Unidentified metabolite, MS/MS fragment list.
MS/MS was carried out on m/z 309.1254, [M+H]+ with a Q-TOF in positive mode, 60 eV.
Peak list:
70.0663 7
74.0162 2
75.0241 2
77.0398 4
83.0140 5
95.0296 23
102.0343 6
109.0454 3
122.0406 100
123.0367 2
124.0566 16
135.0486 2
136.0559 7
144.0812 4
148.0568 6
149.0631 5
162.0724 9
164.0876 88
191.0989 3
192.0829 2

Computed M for [M+H]+: 309.1254 - 1.0073 = 308.1181
Taking C15H17FN2O4 from the 44 candidates at 10 ppm (+2.9 ppm error, RDBE 8).
The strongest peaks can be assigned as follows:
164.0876 C10H11FN+, loss of C5H7NO4
162.0724 C10H9FN+, loss of C5H9NO4
136.0559 C8H7FN+, loss of C7H11NO4
124.0566 C7H7FN+, loss of C8H11NO4
122.0406 C7H5FN+, loss of C8H13NO4
95.0296 C6H4F+, loss of C9H14N2O4
70.0663 C4H8N+, loss of C11H10FNO4
Assigned: 2-{[1-(2-fluorophenyl)-2-oxopiperidin-3-yl]carbamoyl}-2-methylacetic acid / C15H17FN2O4 / CC(C(=O)O)C(=O)NC1CCCN(c2ccccc2F)C1=O
